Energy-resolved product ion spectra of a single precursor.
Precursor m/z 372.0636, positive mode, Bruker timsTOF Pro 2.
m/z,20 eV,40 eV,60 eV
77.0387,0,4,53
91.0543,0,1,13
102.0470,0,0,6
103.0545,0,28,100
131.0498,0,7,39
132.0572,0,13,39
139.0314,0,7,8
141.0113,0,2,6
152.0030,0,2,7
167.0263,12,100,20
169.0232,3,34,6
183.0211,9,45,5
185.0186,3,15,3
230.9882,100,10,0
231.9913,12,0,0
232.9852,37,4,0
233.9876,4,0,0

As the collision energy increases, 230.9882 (C9H8ClO3S+) gives way to 103.0545 (C8H7+) as the dominant ion.
Which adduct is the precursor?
[M+H]+
Determine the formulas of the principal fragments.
230.9882 C9H8ClO3S+; 167.0263 C9H8ClO+; 103.0545 C8H7+; 91.0543 C7H7+; 77.0387 C6H5+
Formula:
C14H17ClF3NO3S
Structure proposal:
CCC(CC(F)(F)F)NS(=O)(=O)c1cc(Cl)c2c(c1)CC(C)O2
